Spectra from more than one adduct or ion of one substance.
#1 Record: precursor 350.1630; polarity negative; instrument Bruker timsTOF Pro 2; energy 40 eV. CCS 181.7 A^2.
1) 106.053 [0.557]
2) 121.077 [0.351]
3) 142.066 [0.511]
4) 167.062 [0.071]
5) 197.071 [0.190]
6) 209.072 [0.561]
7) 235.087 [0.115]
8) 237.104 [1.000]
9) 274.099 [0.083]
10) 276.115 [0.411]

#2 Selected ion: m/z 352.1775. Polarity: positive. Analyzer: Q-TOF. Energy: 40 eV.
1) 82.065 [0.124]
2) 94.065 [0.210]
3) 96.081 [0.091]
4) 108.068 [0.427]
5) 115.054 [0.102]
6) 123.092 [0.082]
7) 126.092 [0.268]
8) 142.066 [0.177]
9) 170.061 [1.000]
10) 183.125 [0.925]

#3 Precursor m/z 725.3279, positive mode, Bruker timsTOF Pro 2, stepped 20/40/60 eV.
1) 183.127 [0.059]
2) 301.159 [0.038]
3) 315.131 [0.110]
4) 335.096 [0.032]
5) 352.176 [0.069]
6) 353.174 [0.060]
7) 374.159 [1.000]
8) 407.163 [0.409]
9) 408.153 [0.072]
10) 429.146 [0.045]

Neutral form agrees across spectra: 351.1703 from 350.1630 as [M-H]-, 351.1702 from 352.1775 as [M+H]+, 351.1693 from 725.3279 as [2M+Na]+.
formula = C19H21N5O2
fragments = from the [M-H]- precursor, 237.104 C15H13N2O-, 209.072 C13H9N2O-, 142.066 C10H8N-, 121.077 C7H9N2-, 106.053 C6H6N2-
smiles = COC1CN(C(=O)c2c[nH]cc2-c2ccccc2)CC1c1cn(C)nn1
name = 4-[(3S,4S)-4-methoxy-1-(4-phenyl-1H-pyrrole-3-carbonyl)pyrrolidin-3-yl]-1-methyl-1H-1,2,3-triazole
